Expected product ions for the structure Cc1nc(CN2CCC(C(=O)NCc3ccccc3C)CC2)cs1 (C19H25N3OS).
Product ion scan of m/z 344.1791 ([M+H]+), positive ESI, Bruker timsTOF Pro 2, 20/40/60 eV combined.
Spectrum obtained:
**Abundant, 30-100%** 112.022,223.090,344.180
**Less abundant, 5-30%** 70.995,105.070,195.095
**Low abundance, 0-5%** 225.088
CCS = 186.2
